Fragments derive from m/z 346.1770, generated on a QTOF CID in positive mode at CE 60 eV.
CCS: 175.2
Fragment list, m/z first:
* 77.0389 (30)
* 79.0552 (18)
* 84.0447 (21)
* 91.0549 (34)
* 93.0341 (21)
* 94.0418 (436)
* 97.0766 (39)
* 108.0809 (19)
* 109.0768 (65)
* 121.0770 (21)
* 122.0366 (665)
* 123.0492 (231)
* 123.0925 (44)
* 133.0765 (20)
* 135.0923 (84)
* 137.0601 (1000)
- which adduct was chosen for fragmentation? [M+H]+
- m/z 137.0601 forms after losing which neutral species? C10H15N3O2
- Predicted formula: C18H23N3O4
- Inferred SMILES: c1cc(CNC(=O)C2CCOC2c2cnn(C)c2C)cc(OC)c1O
- Common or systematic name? (2S,3S)-2-(1,5-dimethyl-1H-pyrazol-4-yl)-N-[(4-hydroxy-3-methoxyphenyl)methyl]oxolane-3-carboxamide
